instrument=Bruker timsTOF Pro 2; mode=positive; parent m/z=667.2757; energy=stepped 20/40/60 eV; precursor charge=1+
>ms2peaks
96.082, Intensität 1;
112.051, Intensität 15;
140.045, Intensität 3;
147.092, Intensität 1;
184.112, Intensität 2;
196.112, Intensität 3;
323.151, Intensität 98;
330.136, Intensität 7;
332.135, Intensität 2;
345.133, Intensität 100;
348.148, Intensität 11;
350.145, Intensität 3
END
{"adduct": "[2M+Na]+", "formula": "C18H18N4O2", "smiles": "CN(C(=O)Cn1ncn(C)c1=O)c1ccccc1-c1ccccc1"}
